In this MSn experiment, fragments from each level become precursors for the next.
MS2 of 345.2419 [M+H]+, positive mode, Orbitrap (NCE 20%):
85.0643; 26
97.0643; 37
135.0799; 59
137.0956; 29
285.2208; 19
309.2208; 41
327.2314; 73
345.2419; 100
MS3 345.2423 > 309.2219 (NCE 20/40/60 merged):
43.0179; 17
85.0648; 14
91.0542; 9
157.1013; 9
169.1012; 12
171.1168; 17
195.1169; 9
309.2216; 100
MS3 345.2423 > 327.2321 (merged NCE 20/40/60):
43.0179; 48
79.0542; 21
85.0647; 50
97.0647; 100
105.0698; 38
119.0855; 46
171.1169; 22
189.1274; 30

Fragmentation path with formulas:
C22H33O3+ -(H4O2)-> C22H29O+
C22H33O3+ -(H2O)-> C22H31O2+
FORMULA	C22H32O3
SMILES	CC(=O)C1CCC2C3CC(C)C4=CC(=O)CCC4(C)C3C(O)CC12C
NAME	medrysone
